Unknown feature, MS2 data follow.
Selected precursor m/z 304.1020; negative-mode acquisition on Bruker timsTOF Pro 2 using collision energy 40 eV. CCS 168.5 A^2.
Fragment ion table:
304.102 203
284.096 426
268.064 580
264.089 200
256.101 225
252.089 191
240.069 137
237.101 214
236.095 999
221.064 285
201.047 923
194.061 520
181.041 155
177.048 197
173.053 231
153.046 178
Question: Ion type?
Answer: [M-H]-
Question: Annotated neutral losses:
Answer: FH (hydrogen fluoride) to 284.096
Question: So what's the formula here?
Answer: C14H13F2N5O
Question: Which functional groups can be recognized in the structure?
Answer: aniline nitrogen; benzene ring; pyrazole; pyrimidine
Question: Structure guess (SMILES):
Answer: c12ncnc(Nc3ccc(C)c(OC(F)F)c3)c1cnn2C
Question: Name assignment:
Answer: N-[3-(difluoromethoxy)-4-methylphenyl]-1-methyl-1H-pyrazolo[3,4-d]pyrimidin-4-amine
